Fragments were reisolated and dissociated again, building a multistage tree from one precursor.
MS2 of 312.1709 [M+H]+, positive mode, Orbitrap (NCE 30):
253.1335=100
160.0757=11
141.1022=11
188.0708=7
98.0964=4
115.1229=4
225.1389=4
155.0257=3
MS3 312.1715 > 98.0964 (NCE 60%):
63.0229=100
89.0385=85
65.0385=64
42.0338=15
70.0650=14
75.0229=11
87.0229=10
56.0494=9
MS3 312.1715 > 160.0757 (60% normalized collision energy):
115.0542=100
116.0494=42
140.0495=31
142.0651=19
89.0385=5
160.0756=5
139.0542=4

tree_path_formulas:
C18H22N3O2+ -(C12H10N2O2)-> C6H12N+
{"formula": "C18H21N3O2", "smiles": "CNC(=O)C1(NC(=O)c2cc(C)c3ccccc3n2)CCCC1"}
